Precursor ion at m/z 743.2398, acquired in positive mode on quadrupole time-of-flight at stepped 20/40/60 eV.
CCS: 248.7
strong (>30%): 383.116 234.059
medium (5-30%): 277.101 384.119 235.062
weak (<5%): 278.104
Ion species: [2M+Na]+. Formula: C17H20N4O3S. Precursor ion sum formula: C34H40N8NaO6S2+.
